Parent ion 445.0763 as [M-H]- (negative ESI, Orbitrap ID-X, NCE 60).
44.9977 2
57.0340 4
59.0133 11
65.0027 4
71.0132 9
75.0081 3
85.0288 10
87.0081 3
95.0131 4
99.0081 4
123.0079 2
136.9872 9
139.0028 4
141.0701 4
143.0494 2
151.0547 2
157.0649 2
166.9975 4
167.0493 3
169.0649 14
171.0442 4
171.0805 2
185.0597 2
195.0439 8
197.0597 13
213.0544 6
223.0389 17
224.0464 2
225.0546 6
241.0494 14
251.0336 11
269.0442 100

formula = C21H18O11
precursor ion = C21H17O11-
diagnostic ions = 59.0133 = acetate or sugar cross-ring ion
class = Flavonoids / Flavonoid glycosides
np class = Shikimates and Phenylpropanoids > Flavonoids > Flavones
name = Baicalin
smiles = O=C(O)C1OC(Oc2cc3oc(-c4ccccc4)cc(=O)c3c(O)c2O)C(O)C(O)C1O
main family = Lamiaceae
